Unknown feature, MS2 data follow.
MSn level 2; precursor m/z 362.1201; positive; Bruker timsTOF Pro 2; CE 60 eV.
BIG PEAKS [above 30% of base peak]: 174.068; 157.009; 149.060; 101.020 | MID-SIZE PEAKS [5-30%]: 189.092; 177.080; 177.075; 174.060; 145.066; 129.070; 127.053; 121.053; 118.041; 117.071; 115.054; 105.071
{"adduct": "[M+H]+", "formula": "C19H17F2NO4", "name": "N-[cyclopropyl(2,3-dihydro-1,4-benzodioxin-6-yl)methyl]-2,4-difluoro-6-hydroxybenzamide", "smiles": "O=C(NC(c1ccc2c(c1)OCCO2)C1CC1)c1c(O)cc(F)cc1F"}
